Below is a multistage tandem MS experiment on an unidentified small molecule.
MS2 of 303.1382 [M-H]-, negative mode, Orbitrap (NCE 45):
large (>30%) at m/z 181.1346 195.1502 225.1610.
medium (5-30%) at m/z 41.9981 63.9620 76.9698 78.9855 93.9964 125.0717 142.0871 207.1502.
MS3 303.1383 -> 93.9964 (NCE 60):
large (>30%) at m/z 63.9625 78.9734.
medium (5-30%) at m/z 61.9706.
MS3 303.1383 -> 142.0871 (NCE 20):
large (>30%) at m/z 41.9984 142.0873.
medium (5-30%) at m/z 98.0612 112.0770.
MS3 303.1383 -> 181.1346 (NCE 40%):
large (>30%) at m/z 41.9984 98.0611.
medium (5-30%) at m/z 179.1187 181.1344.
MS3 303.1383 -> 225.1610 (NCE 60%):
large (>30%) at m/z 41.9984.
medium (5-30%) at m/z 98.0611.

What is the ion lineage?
C13H23N2O4S- -(C12H19NO2)-> CH4NO2S-
C13H23N2O4S- -(C6H11NO2S)-> C7H12NO2-
C13H23N2O4S- -(C3H6O3S)-> C10H17N2O-
C13H23N2O4S- -(CH2O2S)-> C12H21N2O2-
FORMULA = C13H24N2O4S
SMILES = CC1CC(C(=O)NC2CCCN(S(C)(=O)=O)C2)CCO1
